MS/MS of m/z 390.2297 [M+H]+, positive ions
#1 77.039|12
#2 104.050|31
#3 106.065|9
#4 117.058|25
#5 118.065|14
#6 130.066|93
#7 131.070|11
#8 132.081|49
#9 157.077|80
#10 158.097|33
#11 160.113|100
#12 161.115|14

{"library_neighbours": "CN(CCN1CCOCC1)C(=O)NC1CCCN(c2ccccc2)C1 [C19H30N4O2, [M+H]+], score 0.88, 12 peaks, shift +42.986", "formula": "C23H27N5O", "diagnostic_ions": "77.039 = phenyl", "rdbe": "13", "name": "3-methyl-3-(1-phenylpiperidin-3-yl)-1-{[2-(1H-pyrazol-1-yl)phenyl]methyl}urea", "smiles": "CN(C(=O)NCc1ccccc1-n1cccn1)C1CCCN(c2ccccc2)C1", "instrument": "Bruker timsTOF Pro 2", "collision_energy": "60 eV", "ccs": "194.5"}
